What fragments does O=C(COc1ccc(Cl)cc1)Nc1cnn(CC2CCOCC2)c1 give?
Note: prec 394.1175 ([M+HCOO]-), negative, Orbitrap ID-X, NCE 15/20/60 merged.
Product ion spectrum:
mz | abundance | assignment
:-: | :-: | :-:
348.1112 | 999 | C17H19ClN3O3-
126.9950 | 813 | C6H4ClO-
290.1056 | 203 | C15H17ClN3O-
191.0248 | 120 | 
44.9977 | 76 | 
263.0948 | 42 | 
126.0110 | 34 | 
166.0295 | 23 | 
